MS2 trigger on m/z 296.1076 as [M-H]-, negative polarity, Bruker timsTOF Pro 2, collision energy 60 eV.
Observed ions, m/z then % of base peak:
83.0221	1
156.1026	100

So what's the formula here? C13H19N3O3S. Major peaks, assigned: 156.1026 C8H14NO2-. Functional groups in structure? carboxylic acid, urea, piperidine, thiazole. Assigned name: 3-(1-{[(1,3-thiazol-4-yl)methyl]carbamoyl}piperidin-3-yl)propanoic acid. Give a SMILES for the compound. O=C(O)CCC1CCCN(C(=O)NCc2cscn2)C1.
